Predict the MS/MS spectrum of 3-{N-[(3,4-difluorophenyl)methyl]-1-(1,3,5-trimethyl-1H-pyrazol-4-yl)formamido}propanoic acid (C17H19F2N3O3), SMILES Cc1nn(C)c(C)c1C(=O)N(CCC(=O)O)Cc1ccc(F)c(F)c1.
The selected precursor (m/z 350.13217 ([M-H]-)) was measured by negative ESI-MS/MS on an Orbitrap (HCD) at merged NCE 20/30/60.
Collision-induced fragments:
350.13243 | 8 (C17H18F2N3O3-); 278.11100 | 100 (C14H14F2N3O-); 168.02628 | 3 (C8H4F2NO-); 140.03126 | 5 (C7H4F2N-); 113.02036 | 14 (C6H3F2-)
109.07671 | 3 (C6H9N2-); 41.99808 | 3 (CNO-)
